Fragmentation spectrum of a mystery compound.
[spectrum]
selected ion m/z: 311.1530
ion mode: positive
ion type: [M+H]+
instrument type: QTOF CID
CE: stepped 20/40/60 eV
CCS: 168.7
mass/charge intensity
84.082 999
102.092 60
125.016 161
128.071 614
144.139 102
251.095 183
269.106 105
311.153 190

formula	C16H23ClN2O2
smiles	CC(C)OC1CCCN(C(=O)NCc2ccccc2Cl)C1
